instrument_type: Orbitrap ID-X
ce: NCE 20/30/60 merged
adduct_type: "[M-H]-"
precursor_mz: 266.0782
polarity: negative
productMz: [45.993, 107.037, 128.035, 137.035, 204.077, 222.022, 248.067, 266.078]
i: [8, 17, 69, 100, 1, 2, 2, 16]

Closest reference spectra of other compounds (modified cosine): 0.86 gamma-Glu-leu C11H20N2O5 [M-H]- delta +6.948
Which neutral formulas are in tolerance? C11H13N3O5 (-0.2 ppm), C7H9F4N7 (-0.3 ppm), C10H19FNO2PS (-1.3 ppm), C6H13F4N3O4 (+4.7 ppm); 11 CHNOPSFCl formulas within 5 ppm
Determine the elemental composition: C11H13N3O5
Determine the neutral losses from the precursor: C5H7NO3 (pyroglutamic acid) to 137.035
Propose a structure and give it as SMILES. NC(CCC(=O)Nc1ccc([N+](=O)[O-])cc1)C(=O)O
